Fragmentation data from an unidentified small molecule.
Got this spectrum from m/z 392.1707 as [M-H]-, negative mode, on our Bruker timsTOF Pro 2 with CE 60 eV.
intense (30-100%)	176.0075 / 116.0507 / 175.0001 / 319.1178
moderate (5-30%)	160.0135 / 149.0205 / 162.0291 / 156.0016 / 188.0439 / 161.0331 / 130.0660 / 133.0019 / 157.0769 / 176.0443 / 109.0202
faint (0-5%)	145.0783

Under [M-H]-, neutral M equals 392.1707 + 1.0073 = 393.1780 Da.
formula_candidates=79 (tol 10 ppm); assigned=C19H22F3N5O; error=+0.8 ppm; rdbe=10
The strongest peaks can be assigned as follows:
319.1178 C16H14F3N4-, loss of C3H7NO
188.0439 C7H5F3N3-, loss of C12H16N2O
176.0075 C5HF3N3O-, loss of C14H20N2
162.0291 C5H3F3N3-, loss of C14H18N2O
160.0135 C5HF3N3-, loss of C14H20N2O
156.0016 C5F2N3O-, loss of C14H21FN2
116.0507 C8H6N-, loss of C11H15F3N4O
Structural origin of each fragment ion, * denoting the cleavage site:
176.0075 *C(=O)Nc1cnn(*)c1C(F)(F)F
162.0291 *Cn1ncc(N*)c1C(F)(F)F
160.0135 *Cn1ncc(N*)c1C(F)(F)F
116.0507 *C1Cc2ccccc2N1*
Spectrum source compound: CCn1ncc(NC(=O)N2CCCN3c4ccccc4CC3C2)c1C(F)(F)F, C19H22F3N5O.
